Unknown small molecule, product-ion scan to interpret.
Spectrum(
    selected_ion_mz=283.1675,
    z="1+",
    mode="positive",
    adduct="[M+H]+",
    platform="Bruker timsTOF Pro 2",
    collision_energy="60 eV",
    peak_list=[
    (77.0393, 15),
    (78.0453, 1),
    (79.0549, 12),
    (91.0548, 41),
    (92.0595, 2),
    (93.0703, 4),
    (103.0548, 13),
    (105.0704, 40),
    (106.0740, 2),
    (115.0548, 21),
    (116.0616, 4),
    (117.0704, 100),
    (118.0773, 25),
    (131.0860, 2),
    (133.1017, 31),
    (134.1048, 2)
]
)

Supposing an [M+H]+ ion, M works out to 283.1675 - 1.0073 = 282.1602 Da.
20 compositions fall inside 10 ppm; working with C15H18N6 (+3.3 ppm; RDBE 10).
The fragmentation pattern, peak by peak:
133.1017 C10H13+, loss of C5H6N6
117.0704 C9H9+, loss of C6H10N6
115.0548 C9H7+, loss of C6H12N6
105.0704 C8H9+, loss of C7H10N6
103.0548 C8H7+, loss of C7H12N6
93.0703 C7H9+, loss of C8H10N6
91.0548 C7H7+, loss of C8H12N6; benzyl/tropylium
79.0549 C6H7+, loss of C9H12N6
77.0393 C6H5+, loss of C9H14N6; phenyl
Fragment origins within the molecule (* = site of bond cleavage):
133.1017 *Cc1cccc(C(C)C)c1
117.0704 *c1cccc(C(C)C)c1
93.0703 *Cc1cccc(*)c1
91.0548 *Cc1cccc(*)c1
The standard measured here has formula C15H18N6 and structure CC(C)c1cccc(Cn2cnc3c(N)nc(N)nc32)c1.
